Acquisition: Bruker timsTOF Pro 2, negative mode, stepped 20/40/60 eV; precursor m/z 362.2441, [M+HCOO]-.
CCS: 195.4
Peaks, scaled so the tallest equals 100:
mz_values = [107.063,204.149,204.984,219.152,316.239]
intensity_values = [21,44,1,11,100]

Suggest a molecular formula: C19H31N3O
What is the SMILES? CC(C)C(C)CC(=O)Nc1ccccc1NC1CCN(C)CC1
